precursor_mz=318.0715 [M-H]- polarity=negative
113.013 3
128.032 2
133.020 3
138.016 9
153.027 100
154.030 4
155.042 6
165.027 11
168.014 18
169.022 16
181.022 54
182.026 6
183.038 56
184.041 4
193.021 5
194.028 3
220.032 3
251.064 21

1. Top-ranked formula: C15H11F2N3O3
2. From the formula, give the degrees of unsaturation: 11
3. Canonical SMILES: O=C1CN(C(=O)c2ncoc2C2CC2)c2cc(F)c(F)cc2N1
4. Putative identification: 4-(5-cyclopropyl-1,3-oxazole-4-carbonyl)-6,7-difluoro-1,2,3,4-tetrahydroquinoxalin-2-one
5. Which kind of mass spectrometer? Bruker timsTOF Pro 2
6. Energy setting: 40 eV
7. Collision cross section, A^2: 174.9
